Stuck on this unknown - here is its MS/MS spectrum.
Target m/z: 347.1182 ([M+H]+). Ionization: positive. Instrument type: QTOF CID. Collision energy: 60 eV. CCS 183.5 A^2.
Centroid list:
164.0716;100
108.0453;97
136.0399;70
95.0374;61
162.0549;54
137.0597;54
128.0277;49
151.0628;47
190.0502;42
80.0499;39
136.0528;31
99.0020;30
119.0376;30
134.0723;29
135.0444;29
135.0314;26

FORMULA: C16H18N4O3S
GROUPS: amide, thioether, benzene ring
SMILES: C=CCn1c(C)nnc1SCC(=O)Nc1ccc2c(c1)OCCO2
